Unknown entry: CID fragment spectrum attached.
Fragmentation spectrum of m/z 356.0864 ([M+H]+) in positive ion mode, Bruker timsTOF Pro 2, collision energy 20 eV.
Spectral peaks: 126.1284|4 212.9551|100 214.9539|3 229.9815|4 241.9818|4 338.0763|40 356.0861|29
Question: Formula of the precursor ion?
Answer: C16H23BrNO3+
Question: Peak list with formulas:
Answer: 338.0763 C16H21BrNO2+; 241.9818 C9H9BrNO2+; 212.9551 C8H6BrO2+
Question: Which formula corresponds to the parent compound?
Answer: C16H22BrNO3
Question: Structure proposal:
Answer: COc1cc(Br)ccc1C(=O)NCC(O)C1CCCCC1
